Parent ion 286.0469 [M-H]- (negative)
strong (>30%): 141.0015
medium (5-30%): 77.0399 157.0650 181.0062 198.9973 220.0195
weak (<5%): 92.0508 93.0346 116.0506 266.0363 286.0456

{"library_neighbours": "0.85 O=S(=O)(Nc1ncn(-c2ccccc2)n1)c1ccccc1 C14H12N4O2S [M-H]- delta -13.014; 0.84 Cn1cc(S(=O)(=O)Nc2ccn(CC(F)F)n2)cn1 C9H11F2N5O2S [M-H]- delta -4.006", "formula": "C11H11F2N3O2S", "fragments": "220.0195 C9H6N3O2S-; 141.0015 C6H5O2S-; 77.0399 C6H5-", "smiles": "c1ccccc1S(=O)(=O)Nc1ccn(CC(F)F)n1", "name": "N-[1-(2,2-difluoroethyl)-1H-pyrazol-3-yl]benzenesulfonamide", "instrument": "Bruker timsTOF Pro 2", "collision_energy": "40 eV", "ccs": "160.0"}
